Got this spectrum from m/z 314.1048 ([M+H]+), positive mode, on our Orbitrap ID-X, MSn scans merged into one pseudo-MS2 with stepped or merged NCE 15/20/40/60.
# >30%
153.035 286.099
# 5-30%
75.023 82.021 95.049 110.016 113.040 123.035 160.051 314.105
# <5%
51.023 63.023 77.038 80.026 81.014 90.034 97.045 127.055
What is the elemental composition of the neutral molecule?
C15H12FN5O2
Deduced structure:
COc1ccc(C(=O)Nc2cccc(-c3nn[nH]n3)c2)c(F)c1
